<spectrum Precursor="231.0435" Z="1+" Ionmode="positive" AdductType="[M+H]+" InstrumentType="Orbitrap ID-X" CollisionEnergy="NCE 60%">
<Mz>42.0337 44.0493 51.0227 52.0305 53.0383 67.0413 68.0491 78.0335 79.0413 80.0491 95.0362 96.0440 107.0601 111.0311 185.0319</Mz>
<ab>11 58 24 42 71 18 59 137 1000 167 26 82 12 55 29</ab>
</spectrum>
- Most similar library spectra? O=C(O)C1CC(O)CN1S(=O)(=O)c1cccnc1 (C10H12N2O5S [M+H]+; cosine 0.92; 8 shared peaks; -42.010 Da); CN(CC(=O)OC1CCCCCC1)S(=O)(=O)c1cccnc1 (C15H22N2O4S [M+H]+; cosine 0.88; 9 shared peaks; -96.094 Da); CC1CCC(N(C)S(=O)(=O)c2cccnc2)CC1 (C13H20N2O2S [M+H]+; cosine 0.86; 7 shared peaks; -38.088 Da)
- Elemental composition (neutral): C8H10N2O4S
- Formula, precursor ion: C8H11N2O4S+
- Exercise: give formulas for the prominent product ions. 80.0491 C5H6N+; 79.0413 C5H5N+; 78.0335 C5H4N+; 44.0493 C2H6N+
- Functional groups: carboxylic acid; sulfonamide; pyridine
- What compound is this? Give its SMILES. CN(CC(=O)O)S(=O)(=O)c1cccnc1
